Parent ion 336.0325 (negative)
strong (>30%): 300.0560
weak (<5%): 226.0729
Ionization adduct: [M+Cl]-. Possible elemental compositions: C13H11N5O2S (-0.8 ppm), C7H10F3N5O5 (-1.0 ppm), C11H13FN3O4P (+1.1 ppm), C8H14F3N5S2 (-3.9 ppm), C10H12FN5O3S (-4.6 ppm); 25 CHNOPSFCl formulas within 5 ppm. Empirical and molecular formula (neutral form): C13H11N5O2S. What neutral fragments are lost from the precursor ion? ClH (hydrogen chloride) to 300.0560. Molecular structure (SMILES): O=c1c2cn[nH]c2nc(SCC(N)=O)n1-c1ccccc1. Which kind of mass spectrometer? Orbitrap ID-X. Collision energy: NCE 15.
